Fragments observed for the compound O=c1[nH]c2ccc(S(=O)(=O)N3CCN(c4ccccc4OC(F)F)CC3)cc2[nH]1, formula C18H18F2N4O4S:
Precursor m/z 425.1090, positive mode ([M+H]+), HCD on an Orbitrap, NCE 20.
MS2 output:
m/z 161.107, height 12, assignment C10H13N2+
m/z 180.106, height 4
m/z 186.073, height 27, assignment C9H10F2NO+
m/z 187.087, height 4, assignment C11H11N2O+
m/z 189.102, height 5, assignment C11H13N2O+
m/z 207.093, height 16, assignment C11H12FN2O+
m/z 208.101, height 5
m/z 227.099, height 10, assignment C11H13F2N2O+
m/z 228.107, height 100
m/z 229.115, height 2, assignment C11H15F2N2O+
m/z 405.102, height 15, assignment C18H18FN4O4S+
m/z 425.109, height 74, assignment C18H19F2N4O4S+
